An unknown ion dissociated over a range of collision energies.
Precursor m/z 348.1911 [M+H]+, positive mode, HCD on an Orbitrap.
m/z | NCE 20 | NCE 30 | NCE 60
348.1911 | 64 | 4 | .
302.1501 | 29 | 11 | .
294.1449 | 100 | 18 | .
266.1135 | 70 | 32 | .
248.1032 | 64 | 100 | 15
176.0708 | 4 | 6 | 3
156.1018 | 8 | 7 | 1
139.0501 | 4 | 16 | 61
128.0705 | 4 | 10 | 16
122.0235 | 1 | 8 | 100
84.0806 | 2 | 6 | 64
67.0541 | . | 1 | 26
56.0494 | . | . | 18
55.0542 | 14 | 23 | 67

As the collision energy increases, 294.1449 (C14H20N3O4+) gives way to 122.0235 (C6H4NO2+) as the dominant ion.
fragments: 302.1501 C16H20N3O3+; 294.1449 C14H20N3O4+; 266.1135 C12H16N3O4+; 248.1032 C12H14N3O3+; 139.0501 C6H7N2O2+; 128.0705 C6H10NO2+; 122.0235 C6H4NO2+; 84.0806 C5H10N+
formula: C18H25N3O4
smiles: CCOC(=O)N1CCC(NC(=O)c2ccnc(OCC3CC3)c2)CC1
